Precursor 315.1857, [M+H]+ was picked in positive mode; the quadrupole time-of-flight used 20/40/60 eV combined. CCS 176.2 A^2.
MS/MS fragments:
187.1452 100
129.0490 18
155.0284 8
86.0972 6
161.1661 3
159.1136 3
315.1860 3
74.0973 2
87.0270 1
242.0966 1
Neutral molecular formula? C14H26N4O2S
Canonical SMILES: CCN(CC)CCC(CO)NC(=O)Nc1nc(C)c(C)s1
